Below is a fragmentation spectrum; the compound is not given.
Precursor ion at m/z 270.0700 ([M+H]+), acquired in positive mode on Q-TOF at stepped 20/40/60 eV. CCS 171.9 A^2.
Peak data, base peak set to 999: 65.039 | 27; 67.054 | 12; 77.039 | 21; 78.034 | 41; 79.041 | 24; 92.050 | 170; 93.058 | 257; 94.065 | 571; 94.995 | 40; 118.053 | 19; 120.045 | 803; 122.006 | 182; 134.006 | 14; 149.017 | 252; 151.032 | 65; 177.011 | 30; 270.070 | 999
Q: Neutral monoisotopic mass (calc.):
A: 269.0623
Q: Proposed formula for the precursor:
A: C14H12N3OS+
Q: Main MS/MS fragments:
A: 149.017 C7H5N2S+, 120.045 C7H6NO+, 94.065 C6H8N+, 93.058 C6H7N+, 92.050 C6H6N+
Q: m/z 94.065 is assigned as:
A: C6H8N+
Q: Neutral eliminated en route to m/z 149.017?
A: C7H7NO
Q: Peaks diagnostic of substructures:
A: 77.039 = phenyl
Q: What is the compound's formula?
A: C14H11N3OS
Q: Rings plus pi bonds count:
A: 11
Q: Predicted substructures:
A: amide; benzene ring; pyridine
Q: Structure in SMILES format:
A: O=C(Cc1ccncc1)Nc1ccc2sncc2c1
